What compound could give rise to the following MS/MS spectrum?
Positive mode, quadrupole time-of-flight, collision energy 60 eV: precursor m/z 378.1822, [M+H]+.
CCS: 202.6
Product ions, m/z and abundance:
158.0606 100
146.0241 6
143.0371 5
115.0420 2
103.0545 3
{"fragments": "158.0606 C10H8NO+, 146.0241 C8H4NO2+, 143.0371 C9H5NO+", "formula": "C22H23N3O3", "rdbe": "13", "smiles": "CCN(CC)C(=O)c1ccc(NC(=O)c2ccc3cc(OC)ccc3n2)cc1"}
